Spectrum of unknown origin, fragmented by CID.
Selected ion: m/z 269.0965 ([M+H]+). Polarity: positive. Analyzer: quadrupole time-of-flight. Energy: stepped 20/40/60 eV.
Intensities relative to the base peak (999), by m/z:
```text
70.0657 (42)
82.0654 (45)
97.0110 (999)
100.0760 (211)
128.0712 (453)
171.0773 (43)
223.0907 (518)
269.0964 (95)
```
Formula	C12H16N2O3S
Smiles	O=C(CN1CCCC1C(=O)O)NCc1cccs1
Name	1-({[(thiophen-2-yl)methyl]carbamoyl}methyl)pyrrolidine-2-carboxylic acid
